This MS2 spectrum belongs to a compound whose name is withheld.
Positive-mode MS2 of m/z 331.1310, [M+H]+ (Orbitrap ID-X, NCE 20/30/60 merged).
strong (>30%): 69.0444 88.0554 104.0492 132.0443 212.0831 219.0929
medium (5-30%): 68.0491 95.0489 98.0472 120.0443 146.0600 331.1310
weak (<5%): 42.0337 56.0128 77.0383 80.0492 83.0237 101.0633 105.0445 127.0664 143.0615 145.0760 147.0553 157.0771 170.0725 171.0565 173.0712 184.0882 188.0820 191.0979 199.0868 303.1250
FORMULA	C15H15FN6O2
SMILES	Cc1noc(C2CC(F)CN2C(=O)Cn2nnc3ccccc32)n1
